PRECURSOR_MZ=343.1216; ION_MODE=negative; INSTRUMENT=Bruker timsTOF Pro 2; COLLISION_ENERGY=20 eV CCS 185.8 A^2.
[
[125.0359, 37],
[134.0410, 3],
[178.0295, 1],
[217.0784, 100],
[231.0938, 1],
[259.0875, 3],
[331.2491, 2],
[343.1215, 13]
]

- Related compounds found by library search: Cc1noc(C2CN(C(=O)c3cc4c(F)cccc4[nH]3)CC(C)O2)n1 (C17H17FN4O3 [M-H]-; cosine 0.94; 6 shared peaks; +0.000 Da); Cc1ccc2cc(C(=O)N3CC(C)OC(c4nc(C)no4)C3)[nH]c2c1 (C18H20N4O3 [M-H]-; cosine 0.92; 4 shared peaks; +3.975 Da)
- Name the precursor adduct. [M-H]-
- Molecular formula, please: C17H17FN4O3
- PRECURSOR_FORMULA: C17H16FN4O3-
- MS2 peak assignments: 217.0784 C12H10FN2O-; 125.0359 C5H5N2O2-
- SMILES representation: Cc1noc(C2CN(C(=O)c3cc4cc(F)ccc4[nH]3)CC(C)O2)n1
